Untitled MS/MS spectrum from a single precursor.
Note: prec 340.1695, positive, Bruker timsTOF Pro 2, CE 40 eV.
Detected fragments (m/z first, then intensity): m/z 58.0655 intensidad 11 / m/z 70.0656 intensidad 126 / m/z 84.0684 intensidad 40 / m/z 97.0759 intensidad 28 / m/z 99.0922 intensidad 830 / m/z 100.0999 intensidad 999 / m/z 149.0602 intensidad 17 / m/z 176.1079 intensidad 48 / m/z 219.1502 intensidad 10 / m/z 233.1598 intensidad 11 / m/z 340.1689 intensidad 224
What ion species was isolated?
[M+H]+
Any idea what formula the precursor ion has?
C16H26N3O3S+
Peak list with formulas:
176.1079 C11H14NO+; 100.0999 C5H12N2+; 99.0922 C5H11N2+; 84.0684 C4H8N2+; 70.0656 C4H8N+
Suggest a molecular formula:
C16H25N3O3S
Sum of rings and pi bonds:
6
Compound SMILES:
CN1CCN(S(=O)(=O)c2cccc(NC(=O)C(C)(C)C)c2)CC1
Compound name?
2,2-dimethyl-N-{3-[(4-methylpiperazin-1-yl)sulfonyl]phenyl}propanamide
